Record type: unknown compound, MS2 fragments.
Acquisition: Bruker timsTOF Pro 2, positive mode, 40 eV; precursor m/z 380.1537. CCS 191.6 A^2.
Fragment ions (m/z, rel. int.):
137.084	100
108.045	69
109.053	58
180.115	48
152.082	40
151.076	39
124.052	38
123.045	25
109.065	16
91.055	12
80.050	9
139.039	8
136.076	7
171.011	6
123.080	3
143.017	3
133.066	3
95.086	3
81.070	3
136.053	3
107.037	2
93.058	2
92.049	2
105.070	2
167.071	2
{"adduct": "[M+H]+", "formula": "C19H25NO5S", "rdbe": "8", "smiles": "CCOc1cc(S(=O)(=O)Nc2ccccc2OCC)c(OCC)cc1C", "name": "2,5-diethoxy-N-(2-ethoxyphenyl)-4-methylbenzene-1-sulfonamide"}
